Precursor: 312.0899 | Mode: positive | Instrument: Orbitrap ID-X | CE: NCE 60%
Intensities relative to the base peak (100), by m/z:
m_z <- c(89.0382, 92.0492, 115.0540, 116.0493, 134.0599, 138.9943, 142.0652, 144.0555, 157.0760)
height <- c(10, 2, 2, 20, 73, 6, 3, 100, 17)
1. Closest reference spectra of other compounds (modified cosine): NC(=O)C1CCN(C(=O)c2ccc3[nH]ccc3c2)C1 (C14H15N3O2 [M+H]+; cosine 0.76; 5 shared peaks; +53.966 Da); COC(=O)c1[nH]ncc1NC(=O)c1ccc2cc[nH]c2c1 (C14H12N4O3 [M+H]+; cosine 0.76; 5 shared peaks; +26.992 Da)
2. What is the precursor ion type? [M+H]+
3. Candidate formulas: C17H14ClN3O (+0.3 ppm), C11H15F2NO7 (+3.1 ppm), C15H18FNOS2 (+4.0 ppm); 26 CHNOPSFCl formulas within 5 ppm
4. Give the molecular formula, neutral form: C17H14ClN3O
5. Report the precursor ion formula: C17H15ClN3O+
6. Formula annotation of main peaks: 157.0760 C10H9N2+, 142.0652 C10H8N+, 138.9943 C7H4ClO+, 116.0493 C8H6N+, 89.0382 C7H5+
7. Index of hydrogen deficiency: 12
8. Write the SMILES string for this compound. CC(=NNC(=O)c1ccc(Cl)cc1)c1ccc2[nH]ccc2c1
